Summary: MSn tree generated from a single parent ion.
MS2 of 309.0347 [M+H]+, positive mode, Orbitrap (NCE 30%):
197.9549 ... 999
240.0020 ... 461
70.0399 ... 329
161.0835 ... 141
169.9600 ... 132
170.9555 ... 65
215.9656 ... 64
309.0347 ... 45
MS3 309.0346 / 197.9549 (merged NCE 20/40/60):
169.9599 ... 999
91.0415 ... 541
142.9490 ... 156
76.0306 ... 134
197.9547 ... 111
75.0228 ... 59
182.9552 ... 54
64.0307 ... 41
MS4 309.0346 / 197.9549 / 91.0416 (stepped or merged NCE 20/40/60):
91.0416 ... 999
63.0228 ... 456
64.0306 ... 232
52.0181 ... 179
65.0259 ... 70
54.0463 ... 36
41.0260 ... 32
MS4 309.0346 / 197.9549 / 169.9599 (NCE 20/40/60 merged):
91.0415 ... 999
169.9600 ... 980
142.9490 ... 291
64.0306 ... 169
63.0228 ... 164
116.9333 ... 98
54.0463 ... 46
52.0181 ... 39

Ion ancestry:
C12H14BrN4O+, minus C5H9N3 gives C7H5BrNO+, minus CBrO gives C6H5N+
C12H14BrN4O+, minus C5H9N3 gives C7H5BrNO+, minus CO gives C6H5BrN+
Formula: C12H13BrN4O
Smiles: c1cc(NC(=O)CC(C)n2cncn2)ccc1Br
